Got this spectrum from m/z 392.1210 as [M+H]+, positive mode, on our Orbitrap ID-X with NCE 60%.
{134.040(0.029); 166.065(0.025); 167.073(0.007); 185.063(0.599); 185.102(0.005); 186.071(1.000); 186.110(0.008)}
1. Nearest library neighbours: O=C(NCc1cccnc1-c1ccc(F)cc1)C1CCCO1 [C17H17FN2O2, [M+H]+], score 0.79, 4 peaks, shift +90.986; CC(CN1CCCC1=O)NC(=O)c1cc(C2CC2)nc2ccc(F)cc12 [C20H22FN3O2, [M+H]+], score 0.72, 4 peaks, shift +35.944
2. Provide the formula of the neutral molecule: C22H15F2N3O2
3. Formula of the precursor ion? C22H16F2N3O2+
4. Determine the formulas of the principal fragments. 186.071 C12H9FN+; 185.063 C12H8FN+
5. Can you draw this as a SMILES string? c1ccnc(C(NC(=O)c2cc(=O)[nH]c3ccc(F)cc23)c2cccc(F)c2)c1
